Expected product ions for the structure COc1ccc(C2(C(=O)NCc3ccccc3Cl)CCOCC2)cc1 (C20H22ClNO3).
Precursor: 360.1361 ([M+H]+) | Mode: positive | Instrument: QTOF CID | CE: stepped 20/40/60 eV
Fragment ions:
strong (>30%): 133.065 [C9H9O+] 191.107 [C12H15O2+]
medium (5-30%): 121.065 [C8H9O+] 125.016 [C7H6Cl+] 135.081 [C9H11O+] 147.081 [C10H11O+] 161.097 [C11H13O+] 163.076 [C10H11O2+] 173.097 [C12H13O+] 360.137 [C20H23ClNO3+]
weak (<5%): 91.055 [C7H7+] 105.070 [C8H9+] 118.042 146.073 158.073
